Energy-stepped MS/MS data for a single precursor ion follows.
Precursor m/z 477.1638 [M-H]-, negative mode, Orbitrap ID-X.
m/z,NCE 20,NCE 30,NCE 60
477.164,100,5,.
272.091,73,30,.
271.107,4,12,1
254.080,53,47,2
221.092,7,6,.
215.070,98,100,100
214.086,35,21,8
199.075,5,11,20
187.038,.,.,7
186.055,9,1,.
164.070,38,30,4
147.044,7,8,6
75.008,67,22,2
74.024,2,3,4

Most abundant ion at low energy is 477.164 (C26H25N2O7-); at high energy it is 215.070 (C13H11O3-).
{"fragments": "272.091 C15H14NO4-, 271.107 C15H15N2O3-, 254.080 C15H12NO3-, 215.070 C13H11O3-, 214.086 C13H12NO2-, 199.075 C13H11O2-, 164.070 C9H10NO2-", "formula": "C26H26N2O7", "smiles": "O=C(COc1ccc2c3c(c(=O)oc2c1)CCCC3)NCC(=O)NC(Cc1ccccc1)C(=O)O", "name": "EiM07-17378"}
